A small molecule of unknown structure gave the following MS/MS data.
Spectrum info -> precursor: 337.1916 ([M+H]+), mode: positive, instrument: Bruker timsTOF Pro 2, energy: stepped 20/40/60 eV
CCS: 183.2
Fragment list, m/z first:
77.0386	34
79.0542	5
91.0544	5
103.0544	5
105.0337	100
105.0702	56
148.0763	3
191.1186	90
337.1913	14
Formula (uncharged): C21H24N2O2
Proposed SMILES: N1(C(=O)CC(C)c2ccccc2)CCN(C(=O)c2ccccc2)CC1
